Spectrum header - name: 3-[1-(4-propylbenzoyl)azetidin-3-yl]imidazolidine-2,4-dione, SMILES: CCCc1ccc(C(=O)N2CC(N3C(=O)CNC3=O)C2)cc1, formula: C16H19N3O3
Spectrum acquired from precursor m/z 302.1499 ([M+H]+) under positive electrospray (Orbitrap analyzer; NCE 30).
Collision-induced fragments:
MZ:
99.055; 127.050; 147.080; 157.061; 302.150
rel_int:
0.03; 0.08; 1.00; 0.42; 0.06
